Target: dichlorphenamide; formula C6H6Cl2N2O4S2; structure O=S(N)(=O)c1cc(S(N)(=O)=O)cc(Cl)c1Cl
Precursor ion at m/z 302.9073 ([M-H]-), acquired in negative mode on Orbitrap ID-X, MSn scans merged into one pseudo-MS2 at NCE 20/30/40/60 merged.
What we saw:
61.970; 9 / 76.019; 3 / 77.965; 66 / 79.981; 11 / 119.025; 4 / 123.996; 3 / 155.001; 6 / 159.972; 15 / 174.983; 16 / 186.949; 4 / 187.957; 18 / 202.968; 6 / 223.934; 35 / 238.944; 60 / 266.929; 36 / 302.906; 100
